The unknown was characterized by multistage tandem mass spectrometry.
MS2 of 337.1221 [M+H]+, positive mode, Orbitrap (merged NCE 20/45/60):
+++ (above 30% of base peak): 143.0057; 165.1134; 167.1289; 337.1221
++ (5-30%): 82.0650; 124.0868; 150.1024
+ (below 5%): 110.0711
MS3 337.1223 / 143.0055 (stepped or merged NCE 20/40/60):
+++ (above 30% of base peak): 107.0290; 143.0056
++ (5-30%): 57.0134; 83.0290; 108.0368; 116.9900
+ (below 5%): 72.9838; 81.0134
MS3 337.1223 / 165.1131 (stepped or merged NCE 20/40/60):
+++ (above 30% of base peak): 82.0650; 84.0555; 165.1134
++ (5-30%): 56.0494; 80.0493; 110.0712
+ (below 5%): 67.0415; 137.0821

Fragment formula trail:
C16H19ClFN4O+, minus C9H14N4O gives C7H5ClF+
C16H19ClFN4O+, minus C8H6ClFO gives C8H13N4+
{"formula": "C16H18ClFN4O", "name": "2-(2-CHLORO-6-FLUOROPHENYL)-1-[4-(5-METHYL-4H-1,2,4-TRIAZOL-3-YL)PIPERIDIN-1-YL]ETHAN-1-ONE", "smiles": "Cc1nc(C2CCN(C(=O)Cc3c(F)cccc3Cl)CC2)n[nH]1"}
